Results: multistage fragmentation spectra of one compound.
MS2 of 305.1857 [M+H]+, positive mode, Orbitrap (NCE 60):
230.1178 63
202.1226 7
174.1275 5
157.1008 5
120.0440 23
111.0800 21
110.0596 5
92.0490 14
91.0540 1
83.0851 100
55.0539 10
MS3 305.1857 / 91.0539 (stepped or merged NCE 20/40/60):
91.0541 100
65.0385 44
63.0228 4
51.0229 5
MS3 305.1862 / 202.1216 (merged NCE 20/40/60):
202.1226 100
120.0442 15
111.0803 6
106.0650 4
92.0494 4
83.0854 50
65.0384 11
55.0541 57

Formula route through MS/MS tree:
C17H25N2O3+, minus C10H18N2O3 gives C7H7+
C17H25N2O3+, minus C4H9NO2 gives C13H16NO+
Neutral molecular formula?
C17H24N2O3
Inferred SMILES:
COCCNC(=O)c1cccc(NC(=O)C2CCCCC2)c1
